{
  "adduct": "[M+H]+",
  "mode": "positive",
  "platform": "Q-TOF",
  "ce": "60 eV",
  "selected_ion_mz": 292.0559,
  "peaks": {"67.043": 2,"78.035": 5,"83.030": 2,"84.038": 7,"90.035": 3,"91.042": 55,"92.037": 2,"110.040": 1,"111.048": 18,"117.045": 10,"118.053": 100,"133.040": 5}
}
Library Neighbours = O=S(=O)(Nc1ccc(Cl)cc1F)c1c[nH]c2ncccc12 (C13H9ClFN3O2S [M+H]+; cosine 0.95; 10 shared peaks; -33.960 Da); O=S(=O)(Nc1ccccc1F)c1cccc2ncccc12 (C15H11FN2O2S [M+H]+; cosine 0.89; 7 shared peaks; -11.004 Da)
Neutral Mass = 291.0478
Formula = C13H10FN3O2S
Rdbe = 10
Smiles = O=S(=O)(Nc1ccc(F)cc1)c1c[nH]c2ncccc12
